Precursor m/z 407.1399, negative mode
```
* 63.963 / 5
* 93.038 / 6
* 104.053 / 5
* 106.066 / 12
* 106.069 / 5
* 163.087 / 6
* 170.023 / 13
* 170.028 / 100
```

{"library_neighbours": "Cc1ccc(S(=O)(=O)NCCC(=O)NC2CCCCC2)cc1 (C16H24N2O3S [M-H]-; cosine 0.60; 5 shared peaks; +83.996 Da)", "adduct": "[M+HCOO]-", "formula": "C17H22N4O3S", "fragments": "170.028 C7H8NO2S-, 106.066 C7H8N-, 63.963 O2S-", "smiles": "CNC(=O)c1ccc(S(=O)(=O)N(C)Cc2cn3c(n2)CCCC3)cc1", "instrument": "Bruker timsTOF Pro 2", "collision_energy": "60 eV", "ccs": "186.2"}
